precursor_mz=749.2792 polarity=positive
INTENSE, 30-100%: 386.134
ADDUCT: [2M+Na]+
FORMULA: C20H20F3NO2
PRECURSOR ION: C40H40F6N2NaO4+
INSTRUMENT: Bruker timsTOF Pro 2
COLLISION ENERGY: 40 eV
CCS: 270.9
